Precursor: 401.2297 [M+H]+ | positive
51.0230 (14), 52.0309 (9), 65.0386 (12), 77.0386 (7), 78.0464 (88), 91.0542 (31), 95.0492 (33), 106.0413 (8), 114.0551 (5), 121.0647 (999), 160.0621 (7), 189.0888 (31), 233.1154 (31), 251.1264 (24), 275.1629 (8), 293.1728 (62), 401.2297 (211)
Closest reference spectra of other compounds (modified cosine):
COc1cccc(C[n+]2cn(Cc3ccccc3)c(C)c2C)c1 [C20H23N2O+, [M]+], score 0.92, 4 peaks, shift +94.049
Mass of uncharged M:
400.2223
Formula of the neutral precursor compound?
C20H28N6O3
Do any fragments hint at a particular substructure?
121.0647 = methoxybenzyl, 91.0542 = benzyl/tropylium
Chemical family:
Organoheterocyclic compounds > Imidazopyrimidines > Purines and purine derivatives
Which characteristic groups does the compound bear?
alcohol; methoxy; benzene ring; imidazole; pyrimidine
Which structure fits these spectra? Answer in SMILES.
COc1ccc(CNc2nc(N(CCO)CCO)nc3c2ncn3C(C)C)cc1
Which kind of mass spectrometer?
Orbitrap ID-X, MSn scans merged into one pseudo-MS2
Which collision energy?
merged NCE 20/40/45/60
